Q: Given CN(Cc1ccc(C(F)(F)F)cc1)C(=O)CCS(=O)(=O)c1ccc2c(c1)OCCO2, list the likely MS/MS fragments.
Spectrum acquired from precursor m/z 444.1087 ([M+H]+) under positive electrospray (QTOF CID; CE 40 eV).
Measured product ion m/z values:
abundant, 30-100%: 159.042 [C8H6F3+]	183.012. less abundant, 5-30%: 185.008	190.084 [C9H11F3N+]	244.095 [C12H13F3NO+]. low abundance, 0-5%: 167.989	341.046.
Collision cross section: 205.5
